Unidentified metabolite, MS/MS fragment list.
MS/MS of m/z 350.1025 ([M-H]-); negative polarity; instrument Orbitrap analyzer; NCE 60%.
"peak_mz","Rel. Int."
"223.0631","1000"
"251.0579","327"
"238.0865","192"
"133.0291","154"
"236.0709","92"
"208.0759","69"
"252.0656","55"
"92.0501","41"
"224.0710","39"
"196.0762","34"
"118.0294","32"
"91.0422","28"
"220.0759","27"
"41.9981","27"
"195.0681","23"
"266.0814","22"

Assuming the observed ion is [M-H]-, M is 350.1025 + 1.0073 = 351.1098 Da.
46 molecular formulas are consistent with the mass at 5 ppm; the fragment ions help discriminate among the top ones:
C14H18N5O4P +0.4 ppm, 100%
C13H14FN7O4 +1.8 ppm, 100%
C20H17NO5 -2.6 ppm, 100%
C18H16F3NO3 +4.4 ppm, 100%
Result: C20H17NO5 (-2.6 ppm, RDBE 13). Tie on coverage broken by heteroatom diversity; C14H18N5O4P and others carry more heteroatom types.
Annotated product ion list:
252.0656 C15H10NO3-, loss of C5H6O2
251.0579 C15H9NO3-, loss of C5H7O2
238.0865 C15H12NO2-, loss of C5H4O3
236.0709 C15H10NO2-, loss of C5H6O3
133.0291 C8H5O2-, loss of C12H11NO3
118.0294 C7H4NO-, loss of C13H12O4
92.0501 C6H6N-, loss of C14H10O5
Fragment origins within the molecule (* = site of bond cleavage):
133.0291 *COc1ccc(*)cc1OC
92.0501 *Nc1ccccc1*
ID: C#CCOc1ccc(C=CC(=O)Nc2ccccc2C(=O)O)cc1OC  FORMULA: C20H17NO5
